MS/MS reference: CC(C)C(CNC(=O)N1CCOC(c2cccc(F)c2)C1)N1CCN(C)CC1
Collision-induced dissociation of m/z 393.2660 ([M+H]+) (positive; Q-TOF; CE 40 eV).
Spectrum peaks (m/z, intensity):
70.029:10[C3H4NO+] 72.044:15[C3H6NO+] 101.108:36[C5H13N2+] 155.118:6[C8H15N2O+] 164.088:4[C10H11FN+] 180.082:4[C10H11FNO+] 182.098:33[C10H13FNO+] 190.067:5[C11H9FNO+] 208.077:90[C11H11FNO2+] 212.176:100[C11H22N3O+] 237.104:5[C12H14FN2O2+] 293.167:21[C16H22FN2O2+]
Ion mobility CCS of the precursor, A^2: 198.3
